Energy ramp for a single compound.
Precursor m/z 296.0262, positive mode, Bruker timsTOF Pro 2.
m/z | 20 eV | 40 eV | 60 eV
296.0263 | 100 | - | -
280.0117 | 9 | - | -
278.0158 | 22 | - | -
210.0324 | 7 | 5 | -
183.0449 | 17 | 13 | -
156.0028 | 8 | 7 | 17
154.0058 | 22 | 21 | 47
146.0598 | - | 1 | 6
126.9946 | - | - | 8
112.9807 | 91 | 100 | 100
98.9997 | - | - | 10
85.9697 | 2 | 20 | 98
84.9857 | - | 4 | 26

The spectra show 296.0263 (C12H11ClN3O2S+) as the strongest signal at low energy, with 112.9807 (C3HN2OS+) taking its place at high energy.
- What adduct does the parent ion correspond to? [M+H]+
- Key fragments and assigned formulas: 278.0158 C12H9ClN3OS+; 154.0058 C7H5ClNO+; 112.9807 C3HN2OS+; 84.9857 C2HN2S+
- What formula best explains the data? C12H10ClN3O2S
- Please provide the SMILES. CC1CN(C(=O)c2cnsn2)c2cccc(Cl)c2O1
